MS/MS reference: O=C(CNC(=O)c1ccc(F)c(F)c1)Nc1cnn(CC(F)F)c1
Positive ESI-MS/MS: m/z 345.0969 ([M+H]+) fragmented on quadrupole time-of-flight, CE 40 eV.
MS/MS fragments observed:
m/z 113.0200/10|121.0580/4|141.0152/100|148.0687/14|160.0686/4.
Collision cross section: 182.2
